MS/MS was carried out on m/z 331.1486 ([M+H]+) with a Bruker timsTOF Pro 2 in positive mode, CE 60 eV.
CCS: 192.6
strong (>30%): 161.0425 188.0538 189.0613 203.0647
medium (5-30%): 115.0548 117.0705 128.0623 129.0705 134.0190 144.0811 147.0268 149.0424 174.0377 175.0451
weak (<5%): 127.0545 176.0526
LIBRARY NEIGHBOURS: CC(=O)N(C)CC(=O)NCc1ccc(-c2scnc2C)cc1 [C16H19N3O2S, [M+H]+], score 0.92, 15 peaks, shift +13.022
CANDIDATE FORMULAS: C12H28Cl2N4S (+0.5 ppm), C18H22N2O2S (+3.4 ppm), C15H23F5S (-8.3 ppm); 57 CHNOPSFCl formulas within 10 ppm
FORMULA: C18H22N2O2S
PRECURSOR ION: C18H23N2O2S+
SMILES: Cc1ncsc1-c1ccc(CNC(=O)CCC2CCCO2)cc1
